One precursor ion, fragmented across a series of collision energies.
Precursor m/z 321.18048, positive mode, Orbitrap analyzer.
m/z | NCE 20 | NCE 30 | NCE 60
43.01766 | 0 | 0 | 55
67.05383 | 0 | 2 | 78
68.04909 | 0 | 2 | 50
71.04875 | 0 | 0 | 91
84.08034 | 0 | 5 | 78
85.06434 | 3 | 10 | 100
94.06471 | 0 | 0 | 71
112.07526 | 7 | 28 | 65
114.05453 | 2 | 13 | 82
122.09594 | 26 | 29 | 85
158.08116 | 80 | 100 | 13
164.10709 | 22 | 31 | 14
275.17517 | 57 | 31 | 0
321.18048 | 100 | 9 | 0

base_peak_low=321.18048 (C17H25N2O4+); base_peak_high=85.06434 (C5H9O+)
Adduct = [M+H]+
Formula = C17H24N2O4
Smiles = CCc1ccccc1NC(=O)CC(NCC1CCCO1)C(=O)O
